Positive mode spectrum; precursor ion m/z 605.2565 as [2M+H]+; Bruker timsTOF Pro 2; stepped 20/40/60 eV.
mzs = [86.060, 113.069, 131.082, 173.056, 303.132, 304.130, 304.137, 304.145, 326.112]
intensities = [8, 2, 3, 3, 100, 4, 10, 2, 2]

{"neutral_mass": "302.1242", "formula": "C14H17F3N2O2", "smiles": "C(=O)(NC(C)c1cccc(C(F)(F)F)c1)C1CC(O)CN1"}
